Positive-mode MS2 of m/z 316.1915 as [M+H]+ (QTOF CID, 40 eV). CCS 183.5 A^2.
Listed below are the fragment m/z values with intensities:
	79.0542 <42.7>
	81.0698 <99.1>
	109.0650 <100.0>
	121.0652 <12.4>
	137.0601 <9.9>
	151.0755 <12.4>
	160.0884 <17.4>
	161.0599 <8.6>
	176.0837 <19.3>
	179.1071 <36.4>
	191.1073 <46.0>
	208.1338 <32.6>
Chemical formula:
C19H25NO3
Ring/double-bond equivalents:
8
Structure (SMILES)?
COc1cc(OC)cc(C2CCN(C(=O)C3C4CCCC43)C2)c1
